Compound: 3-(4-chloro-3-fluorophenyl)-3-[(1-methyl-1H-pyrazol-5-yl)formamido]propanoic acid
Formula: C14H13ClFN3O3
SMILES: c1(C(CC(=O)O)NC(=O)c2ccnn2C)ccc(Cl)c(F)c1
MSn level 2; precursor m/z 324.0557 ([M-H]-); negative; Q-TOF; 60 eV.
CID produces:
mass       RA
=====================
196.0016   56
188.0773   28
128.9896   137
100.0183   198
81.0458    999
CCS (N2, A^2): 174.3
